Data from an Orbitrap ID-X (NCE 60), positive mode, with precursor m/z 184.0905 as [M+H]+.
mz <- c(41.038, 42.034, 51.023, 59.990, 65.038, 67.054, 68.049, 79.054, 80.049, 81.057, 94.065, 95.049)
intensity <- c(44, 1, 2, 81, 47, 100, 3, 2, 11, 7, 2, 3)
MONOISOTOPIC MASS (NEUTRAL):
183.0830
Annotated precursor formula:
C8H14N3S+
Main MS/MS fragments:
67.054 C5H7+, 65.038 C5H5+, 59.990 CH2NS+
Fragment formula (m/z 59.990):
CH2NS+
Lost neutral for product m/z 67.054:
C3H7N3S
Deduce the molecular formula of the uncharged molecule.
C8H13N3S
Total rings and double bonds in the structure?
4
Does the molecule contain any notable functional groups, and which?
tertiary amine, alkyne
What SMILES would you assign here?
C#CC(C)(C)N1CNC(=S)NC1
